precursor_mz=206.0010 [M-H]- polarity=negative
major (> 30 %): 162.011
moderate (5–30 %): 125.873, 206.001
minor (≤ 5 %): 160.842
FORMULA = C10H6ClNO2
PRECURSOR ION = C10H5ClNO2-
FRAGMENTS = 162.011 C9H5ClN-
SMILES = O=C(O)c1ccc2ncccc2c1Cl
INSTRUMENT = Orbitrap ID-X, MSn scans merged into one pseudo-MS2
COLLISION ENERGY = NCE 15/20/40/60 merged
